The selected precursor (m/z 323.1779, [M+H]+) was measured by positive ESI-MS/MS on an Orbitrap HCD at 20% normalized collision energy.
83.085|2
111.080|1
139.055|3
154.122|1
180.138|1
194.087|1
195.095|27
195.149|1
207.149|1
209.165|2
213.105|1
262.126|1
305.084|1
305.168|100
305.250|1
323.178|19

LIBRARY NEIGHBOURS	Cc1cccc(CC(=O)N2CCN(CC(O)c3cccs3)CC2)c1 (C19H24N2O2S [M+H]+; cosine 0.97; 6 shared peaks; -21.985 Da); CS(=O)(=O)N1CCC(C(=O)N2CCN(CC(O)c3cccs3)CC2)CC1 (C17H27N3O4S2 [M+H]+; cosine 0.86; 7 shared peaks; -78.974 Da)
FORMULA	C17H26N2O2S
SMILES	O=C(CC1CCCC1)N1CCN(CC(O)c2cccs2)CC1
